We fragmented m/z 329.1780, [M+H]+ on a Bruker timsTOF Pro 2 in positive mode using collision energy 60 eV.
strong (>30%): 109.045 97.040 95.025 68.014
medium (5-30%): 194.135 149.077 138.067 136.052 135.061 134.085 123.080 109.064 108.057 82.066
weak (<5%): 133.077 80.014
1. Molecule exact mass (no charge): 328.1699
2. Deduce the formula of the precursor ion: C18H22FN4O+
3. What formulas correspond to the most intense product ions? 194.135 C12H17FN+, 138.067 C6H8N3O+, 109.064 C7H9O+, 109.045 C7H6F+, 68.014 C3H2NO+
4. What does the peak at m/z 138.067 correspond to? C6H8N3O+
5. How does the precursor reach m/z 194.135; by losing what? C6H5N3O
6. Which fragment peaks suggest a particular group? 109.045 = fluorobenzyl
7. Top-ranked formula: C18H21FN4O
8. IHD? 10
9. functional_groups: amide; aniline nitrogen; benzene ring; piperidine; pyrimidine; aryl fluoride
10. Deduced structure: Cc1ncc(C(=O)N2CCC(Cc3cccc(F)c3)CC2)c(N)n1
11. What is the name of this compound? 5-{4-[(3-fluorophenyl)methyl]piperidine-1-carbonyl}-2-methylpyrimidin-4-amine
